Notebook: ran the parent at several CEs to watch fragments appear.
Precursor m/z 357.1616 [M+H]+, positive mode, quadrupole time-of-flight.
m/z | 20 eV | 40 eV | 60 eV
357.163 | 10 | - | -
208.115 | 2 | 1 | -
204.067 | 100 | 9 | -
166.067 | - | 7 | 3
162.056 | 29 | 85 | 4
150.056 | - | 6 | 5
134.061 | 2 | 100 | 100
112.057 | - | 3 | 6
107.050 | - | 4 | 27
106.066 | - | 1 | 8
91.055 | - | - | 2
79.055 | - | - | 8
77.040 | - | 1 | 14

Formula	C20H21FN2O3
Smiles	CC(C)N(C(=O)CCN1C(=O)COc2ccccc21)c1ccc(F)cc1
Name	N-(4-fluorophenyl)-3-(3-oxo-3,4-dihydro-2H-1,4-benzoxazin-4-yl)-N-(propan-2-yl)propanamide
